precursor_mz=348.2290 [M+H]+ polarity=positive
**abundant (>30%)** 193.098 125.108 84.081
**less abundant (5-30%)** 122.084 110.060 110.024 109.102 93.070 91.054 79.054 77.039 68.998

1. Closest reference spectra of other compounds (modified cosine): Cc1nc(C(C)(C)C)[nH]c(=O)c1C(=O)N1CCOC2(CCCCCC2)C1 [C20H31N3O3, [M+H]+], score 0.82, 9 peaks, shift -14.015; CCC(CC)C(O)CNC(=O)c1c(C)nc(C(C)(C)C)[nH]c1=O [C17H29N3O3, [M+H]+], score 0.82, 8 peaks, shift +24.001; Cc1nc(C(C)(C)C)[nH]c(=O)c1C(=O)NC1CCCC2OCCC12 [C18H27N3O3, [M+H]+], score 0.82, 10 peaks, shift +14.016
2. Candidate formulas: C19H29N3O3 (+2.4 ppm), C17H31F2N3S (+3.0 ppm), C9H27F2N9O3 (+3.5 ppm), C16H33N3O3S (-7.3 ppm); 19 CHNOPSFCl formulas within 10 ppm
3. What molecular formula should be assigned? C19H29N3O3
4. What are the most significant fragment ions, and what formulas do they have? 193.098 C10H13N2O2+; 125.108 C7H13N2+; 110.060 C6H8NO+; 109.102 C8H13+; 93.070 C7H9+; 84.081 C5H10N+; 79.054 C6H7+; 77.039 C6H5+
5. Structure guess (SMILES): Cc1nc(C(C)(C)C)[nH]c(=O)c1C(=O)N1CCC2(O)CCCCC2C1
6. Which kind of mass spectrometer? Bruker timsTOF Pro 2
7. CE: 60 eV
8. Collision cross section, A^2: 188.8
